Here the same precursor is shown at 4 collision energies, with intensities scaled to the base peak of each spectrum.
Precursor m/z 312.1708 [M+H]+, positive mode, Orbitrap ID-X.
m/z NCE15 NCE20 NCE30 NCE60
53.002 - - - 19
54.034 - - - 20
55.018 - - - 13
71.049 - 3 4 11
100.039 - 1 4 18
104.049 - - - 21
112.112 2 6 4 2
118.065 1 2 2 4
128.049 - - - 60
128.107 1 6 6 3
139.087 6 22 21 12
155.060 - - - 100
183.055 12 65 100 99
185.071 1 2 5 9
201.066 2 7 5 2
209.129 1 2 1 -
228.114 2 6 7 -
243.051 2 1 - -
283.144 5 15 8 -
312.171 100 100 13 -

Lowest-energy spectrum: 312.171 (C18H22N3O2+) on top. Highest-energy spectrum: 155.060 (C10H7N2+) on top.
{"fragments": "283.144 C17H19N2O2+, 183.055 C11H7N2O+, 155.060 C10H7N2+, 71.049 C4H7O+, 55.018 C3H3O+, 54.034 C3H4N+, 53.002 C3HO+", "formula": "C18H21N3O2", "smiles": "CCN(CC1CCCO1)C(=O)c1cnc(-c2ccccc2)nc1"}
